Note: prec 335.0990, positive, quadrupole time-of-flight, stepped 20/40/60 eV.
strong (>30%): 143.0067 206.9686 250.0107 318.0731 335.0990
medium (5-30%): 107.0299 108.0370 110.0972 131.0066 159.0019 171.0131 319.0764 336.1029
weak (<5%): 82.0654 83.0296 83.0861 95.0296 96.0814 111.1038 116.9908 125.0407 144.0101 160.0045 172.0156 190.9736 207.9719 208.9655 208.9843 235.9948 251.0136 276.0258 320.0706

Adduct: [M+H]+
Neutral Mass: 334.0918
Candidate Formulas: C14H20ClFN2O2S (-0.2 ppm), C14H14N4O6 (+1.2 ppm), C13H19ClN2O6 (-4.3 ppm); 93 CHNOPSFCl formulas within 10 ppm
Formula: C14H20ClFN2O2S
Fragments: 318.0731 C14H18ClFNO2S+, 250.0107 C9H10ClFNO2S+, 206.9686 C7H5ClFO2S+, 110.0972 C7H12N+, 107.0299 C7H4F+
Smiles: Cc1cc(S(=O)(=O)N2CCCC(C(C)N)C2)c(Cl)cc1F
